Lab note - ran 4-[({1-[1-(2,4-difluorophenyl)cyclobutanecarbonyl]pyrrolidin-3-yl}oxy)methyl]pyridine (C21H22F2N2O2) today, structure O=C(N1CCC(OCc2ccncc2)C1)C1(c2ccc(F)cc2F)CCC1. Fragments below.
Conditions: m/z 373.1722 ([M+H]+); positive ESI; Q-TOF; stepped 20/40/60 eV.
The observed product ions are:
373.1731:100[C21H23F2N2O2+] 167.0676:70[C10H9F2+] 139.0360:36[C8H5F2+] 127.0364:31[C7H5F2+] 153.0519:5[C9H7F2+] 179.1190:5 119.0295:5[C8H4F+] 345.1422:4[C19H19F2N2O2+] 147.0611:3 109.0521:3[C6H7NO+] 110.0606:3[C6H8NO+] 92.0497:2[C6H6N+] 208.0942:2[C12H12F2N+] 108.0449:2[C6H6NO+] 236.0895:2[C13H12F2NO+]
